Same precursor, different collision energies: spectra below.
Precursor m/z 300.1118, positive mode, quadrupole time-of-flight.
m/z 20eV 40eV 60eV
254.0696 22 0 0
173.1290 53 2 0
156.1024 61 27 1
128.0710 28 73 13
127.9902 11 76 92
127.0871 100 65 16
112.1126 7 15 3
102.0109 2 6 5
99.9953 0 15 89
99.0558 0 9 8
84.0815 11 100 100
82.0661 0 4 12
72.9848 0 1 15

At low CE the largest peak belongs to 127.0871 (C6H11N2O+); by high CE, 84.0815 (C5H10N+) is largest.
ADDUCT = [M+H]+
FRAGMENTS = 254.0696 C11H13ClN3O2+, 173.1290 C8H17N2O2+, 156.1024 C8H14NO2+, 128.0710 C6H10NO2+, 127.9902 C5H3ClNO+, 127.0871 C6H11N2O+, 112.1126 C7H14N+, 99.9953 C4H3ClN+
FORMULA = C13H18ClN3O3
SMILES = CCOC(=O)N1CCC(NC(=O)c2cc(Cl)c[nH]2)CC1
